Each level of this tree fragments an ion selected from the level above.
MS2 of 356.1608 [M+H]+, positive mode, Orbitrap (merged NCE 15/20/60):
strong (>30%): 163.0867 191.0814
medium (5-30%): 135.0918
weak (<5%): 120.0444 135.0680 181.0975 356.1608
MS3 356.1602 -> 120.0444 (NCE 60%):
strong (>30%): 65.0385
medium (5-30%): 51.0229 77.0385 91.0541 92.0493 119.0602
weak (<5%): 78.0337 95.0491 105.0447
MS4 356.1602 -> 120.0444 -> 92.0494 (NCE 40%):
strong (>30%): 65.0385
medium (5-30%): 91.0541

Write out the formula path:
C19H22N3O4+ -(C12H16N2O3)-> C7H6NO+ -(CO)-> C6H6N+
- Molecular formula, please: C19H21N3O4
- Compound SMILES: O=C(Cn1nc2c(cc1=O)CCCC2)NC(Cc1ccccc1)C(=O)O
